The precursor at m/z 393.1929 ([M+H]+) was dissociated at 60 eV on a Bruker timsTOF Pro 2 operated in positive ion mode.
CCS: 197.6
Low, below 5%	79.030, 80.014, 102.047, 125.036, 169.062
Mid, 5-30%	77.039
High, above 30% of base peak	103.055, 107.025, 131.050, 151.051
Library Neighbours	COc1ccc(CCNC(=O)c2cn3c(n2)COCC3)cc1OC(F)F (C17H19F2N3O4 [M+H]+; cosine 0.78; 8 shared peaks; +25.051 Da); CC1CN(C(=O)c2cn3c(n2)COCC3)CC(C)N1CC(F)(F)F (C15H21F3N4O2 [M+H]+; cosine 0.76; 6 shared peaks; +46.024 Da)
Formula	C22H24N4O3
Precursor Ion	C22H25N4O3+
Fragments	151.051 C7H7N2O2+; 131.050 C9H7O+; 107.025 C5H3N2O+; 103.055 C8H7+; 79.030 C4H3N2+; 77.039 C6H5+
Diagnostic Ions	77.039 = phenyl
Rdbe	13
Smiles	C=Cc1ccc(C(=O)N2CC3CCC2CN3C(=O)c2cn3c(n2)COCC3)cc1
